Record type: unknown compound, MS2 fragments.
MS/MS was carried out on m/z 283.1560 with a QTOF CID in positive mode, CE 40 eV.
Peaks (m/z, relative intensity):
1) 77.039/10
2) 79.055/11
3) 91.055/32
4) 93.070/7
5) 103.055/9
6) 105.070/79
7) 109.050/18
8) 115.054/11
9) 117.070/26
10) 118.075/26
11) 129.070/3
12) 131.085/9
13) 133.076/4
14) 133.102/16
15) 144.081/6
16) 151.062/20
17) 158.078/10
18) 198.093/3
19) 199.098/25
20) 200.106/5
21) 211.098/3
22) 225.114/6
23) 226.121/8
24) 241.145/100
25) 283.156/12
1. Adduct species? [M+H]+
2. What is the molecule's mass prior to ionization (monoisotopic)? 282.1481
3. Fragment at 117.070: C9H9+
4. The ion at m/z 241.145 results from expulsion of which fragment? C2H2O
5. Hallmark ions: 91.055 = benzyl/tropylium, 77.039 = phenyl
6. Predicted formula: C16H18N4O
7. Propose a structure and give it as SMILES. Cc1cc(Oc2cc(C(C)C)ccc2C)n2ncnc2n1
